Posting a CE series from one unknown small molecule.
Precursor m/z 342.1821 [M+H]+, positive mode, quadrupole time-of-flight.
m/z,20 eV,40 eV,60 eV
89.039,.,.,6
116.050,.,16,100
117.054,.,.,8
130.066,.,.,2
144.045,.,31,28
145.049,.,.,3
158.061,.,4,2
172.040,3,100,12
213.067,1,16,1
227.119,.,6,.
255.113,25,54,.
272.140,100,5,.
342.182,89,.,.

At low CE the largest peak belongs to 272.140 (C15H18N3O2+); by high CE, 116.050 (C8H6N+) is largest.
Q: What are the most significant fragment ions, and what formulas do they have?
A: 272.140 C15H18N3O2+; 255.113 C15H15N2O2+; 213.067 C12H9N2O2+; 172.040 C10H6NO2+; 144.045 C9H6NO+; 116.050 C8H6N+
Q: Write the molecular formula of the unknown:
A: C19H23N3O3
Q: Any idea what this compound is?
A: N-[1-(2-hydroxyquinoline-4-carbonyl)piperidin-3-yl]-2-methylpropanamide
Q: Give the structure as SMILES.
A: CC(C)C(=O)NC1CCCN(C(=O)c2cc(O)nc3ccccc23)C1
